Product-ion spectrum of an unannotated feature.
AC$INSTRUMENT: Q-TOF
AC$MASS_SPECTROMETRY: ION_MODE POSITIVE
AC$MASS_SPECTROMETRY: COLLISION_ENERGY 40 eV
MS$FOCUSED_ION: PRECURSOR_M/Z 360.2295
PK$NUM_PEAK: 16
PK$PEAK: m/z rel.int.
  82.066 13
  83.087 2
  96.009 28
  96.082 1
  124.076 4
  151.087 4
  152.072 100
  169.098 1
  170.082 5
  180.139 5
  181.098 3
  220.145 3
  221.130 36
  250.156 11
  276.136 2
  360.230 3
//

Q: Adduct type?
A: [M+H]+
Q: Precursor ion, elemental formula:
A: C20H30N3O3+
Q: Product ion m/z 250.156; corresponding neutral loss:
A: C7H10O
Q: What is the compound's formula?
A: C20H29N3O3
Q: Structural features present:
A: amide
Q: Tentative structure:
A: CC(C)(C)c1nc(C(=O)N2CC3(CN(C(=O)CC4CC4(C)C)C3)C2)co1
